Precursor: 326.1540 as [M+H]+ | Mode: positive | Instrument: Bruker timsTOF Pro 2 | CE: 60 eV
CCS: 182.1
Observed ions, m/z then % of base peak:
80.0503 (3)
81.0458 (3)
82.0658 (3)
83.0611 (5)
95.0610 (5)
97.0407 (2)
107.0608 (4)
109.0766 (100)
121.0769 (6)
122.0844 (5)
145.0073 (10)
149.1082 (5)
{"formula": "C15H23N3O3S", "groups": "sulfonamide; pyrazole", "smiles": "Cn1cc(S(=O)(=O)N2CC3(CCOC3)C2)c(C2CCCC2)n1"}
